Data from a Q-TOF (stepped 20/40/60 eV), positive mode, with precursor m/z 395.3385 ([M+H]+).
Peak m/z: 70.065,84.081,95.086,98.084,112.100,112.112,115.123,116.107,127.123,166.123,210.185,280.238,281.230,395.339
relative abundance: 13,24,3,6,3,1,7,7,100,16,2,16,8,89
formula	C22H42N4O2
groups	amide, tertiary amine, piperazine, morpholine
smiles	CCN1CCN(CCC(=O)NCC2(N3CCOC(C)(C)C3)CCCCC2)CC1
name	N-{[1-(2,2-dimethylmorpholin-4-yl)cyclohexyl]methyl}-3-(4-ethylpiperazin-1-yl)propanamide
